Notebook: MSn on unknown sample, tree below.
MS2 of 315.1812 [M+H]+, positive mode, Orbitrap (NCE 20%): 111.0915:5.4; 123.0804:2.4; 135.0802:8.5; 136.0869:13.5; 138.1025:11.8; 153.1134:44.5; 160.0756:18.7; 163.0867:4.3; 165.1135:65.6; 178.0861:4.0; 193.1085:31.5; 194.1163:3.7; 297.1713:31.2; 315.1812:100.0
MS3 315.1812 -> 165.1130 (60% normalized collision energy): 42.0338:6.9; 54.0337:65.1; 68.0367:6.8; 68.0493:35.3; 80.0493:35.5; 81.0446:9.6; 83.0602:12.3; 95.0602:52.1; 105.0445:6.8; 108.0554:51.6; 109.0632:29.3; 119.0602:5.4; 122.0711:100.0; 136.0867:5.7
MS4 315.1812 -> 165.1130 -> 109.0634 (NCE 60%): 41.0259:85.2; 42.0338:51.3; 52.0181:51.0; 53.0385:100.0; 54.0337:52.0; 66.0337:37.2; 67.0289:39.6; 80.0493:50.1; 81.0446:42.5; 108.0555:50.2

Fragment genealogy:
C17H23N4O2+ -(C9H10O2)-> C8H13N4+ -(C3H6N)-> C5H7N3+
1. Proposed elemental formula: C17H22N4O2
2. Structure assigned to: 2-(3,5-dimethylphenoxy)-N'-[(E)-(1-ethyl-5-methyl-1H-pyrazol-4-yl)methylidene]acetohydrazide
3. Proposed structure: CCn1ncc(C=NNC(=O)COc2cc(C)cc(C)c2)c1C
